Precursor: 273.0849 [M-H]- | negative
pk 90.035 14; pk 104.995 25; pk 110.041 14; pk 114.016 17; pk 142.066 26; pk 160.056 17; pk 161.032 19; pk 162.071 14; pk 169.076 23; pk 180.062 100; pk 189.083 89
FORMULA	C12H13F3N2O2
SMILES	O=C(O)C1CCN(c2ccc(C(F)(F)F)cn2)CC1
INSTRUMENT	Orbitrap ID-X
COLLISION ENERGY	NCE 60
